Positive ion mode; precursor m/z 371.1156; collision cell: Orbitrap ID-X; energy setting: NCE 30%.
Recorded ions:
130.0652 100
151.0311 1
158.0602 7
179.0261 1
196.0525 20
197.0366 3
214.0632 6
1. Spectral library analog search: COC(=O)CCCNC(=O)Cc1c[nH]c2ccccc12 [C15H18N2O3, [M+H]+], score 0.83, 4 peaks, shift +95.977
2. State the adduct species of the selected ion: [M+H]+
3. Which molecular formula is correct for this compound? C20H19ClN2O3
4. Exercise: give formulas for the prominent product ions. 196.0525 C10H11ClNO+; 158.0602 C10H8NO+; 130.0652 C9H8N+
5. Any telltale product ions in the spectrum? 130.0652 = indolylmethyl (quinolinium)
6. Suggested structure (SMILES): O=C(O)CC(CNC(=O)Cc1c[nH]c2ccccc12)c1ccc(Cl)cc1
